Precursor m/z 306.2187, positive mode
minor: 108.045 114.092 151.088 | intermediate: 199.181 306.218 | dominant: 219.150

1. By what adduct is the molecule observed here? [M+H]+
2. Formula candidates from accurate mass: C16H32ClNO2 (-2.4 ppm), C17H27N3O2 (+3.6 ppm), C12H28ClN7 (+6.4 ppm), C14H31N3O2S (-7.5 ppm); 10 CHNOPSFCl formulas within 10 ppm
3. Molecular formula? C17H27N3O2
4. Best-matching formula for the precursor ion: C17H28N3O2+
5. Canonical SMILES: Cc1[nH]ccc1C(=O)N(CCN1CCOCC1)C1CCCC1
6. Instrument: Bruker timsTOF Pro 2
7. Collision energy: 20 eV
8. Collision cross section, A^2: 174.8
